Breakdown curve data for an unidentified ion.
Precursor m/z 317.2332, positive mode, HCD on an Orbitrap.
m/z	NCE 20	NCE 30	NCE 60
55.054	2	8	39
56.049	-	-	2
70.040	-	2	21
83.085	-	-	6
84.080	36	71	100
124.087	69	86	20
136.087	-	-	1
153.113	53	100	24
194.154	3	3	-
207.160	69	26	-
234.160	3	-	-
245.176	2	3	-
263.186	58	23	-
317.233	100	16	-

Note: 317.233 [C18H29N4O+] is the top peak at low CE, replaced by 84.080 [C5H10N+] once the energy is high.
Adduct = [M+H]+
Fragments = 263.186 C14H23N4O+; 207.160 C11H19N4+; 153.113 C7H13N4+; 124.087 C6H10N3+; 84.080 C5H10N+; 70.040 C2H4N3+; 55.054 C4H7+
Formula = C18H28N4O
Name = 2-CYCLOPENTYL-1-{2-[4-(CYCLOPROPYLMETHYL)-4H-1,2,4-TRIAZOL-3-YL]PIPERIDIN-1-YL}ETHAN-1-ONE
Smiles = O=C(CC1CCCC1)N1CCCCC1c1nncn1CC1CC1
